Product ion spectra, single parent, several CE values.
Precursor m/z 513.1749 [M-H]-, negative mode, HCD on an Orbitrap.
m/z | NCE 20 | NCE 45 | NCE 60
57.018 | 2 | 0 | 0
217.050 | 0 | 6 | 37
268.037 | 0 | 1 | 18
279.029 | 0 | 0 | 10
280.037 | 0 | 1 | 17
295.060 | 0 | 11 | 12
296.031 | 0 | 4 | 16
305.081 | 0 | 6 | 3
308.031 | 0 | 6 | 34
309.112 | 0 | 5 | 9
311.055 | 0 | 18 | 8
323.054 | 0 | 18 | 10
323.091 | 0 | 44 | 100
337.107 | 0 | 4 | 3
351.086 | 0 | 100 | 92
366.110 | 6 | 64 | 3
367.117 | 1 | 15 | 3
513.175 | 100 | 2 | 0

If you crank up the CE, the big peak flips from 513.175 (C27H29O10-) to 323.091 (C19H15O5-).
Fragment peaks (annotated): 367.117 C21H19O6-, 366.110 C21H18O6-, 351.086 C20H15O6-, 323.091 C19H15O5-, 323.054 C18H11O6-, 311.055 C17H11O6-, 308.031 C17H8O6-, 296.031 C16H8O6-
Suggest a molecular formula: C27H30O10
Superclass/class: Flavonoids / Flavonoid glycosides
Name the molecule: Baohuoside I
Output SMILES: COc1ccc(-c2oc3c(CC=C(C)C)c(O)cc(O)c3c(=O)c2OC2OC(C)C(O)C(O)C2O)cc1
Which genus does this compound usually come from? Epimedium
